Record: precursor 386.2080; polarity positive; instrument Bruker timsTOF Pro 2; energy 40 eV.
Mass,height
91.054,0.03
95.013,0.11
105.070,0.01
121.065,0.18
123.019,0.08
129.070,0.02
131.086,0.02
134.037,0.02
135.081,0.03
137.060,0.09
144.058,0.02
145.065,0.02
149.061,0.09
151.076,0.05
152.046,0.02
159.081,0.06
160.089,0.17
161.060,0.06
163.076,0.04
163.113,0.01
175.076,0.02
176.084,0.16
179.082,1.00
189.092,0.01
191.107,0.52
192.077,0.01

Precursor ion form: [M+H]+
Which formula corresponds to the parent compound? C21H27N3O4
Annotation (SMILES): CCCCn1nc(C(=O)N2CCCC2c2cc(OC)ccc2OC)ccc1=O
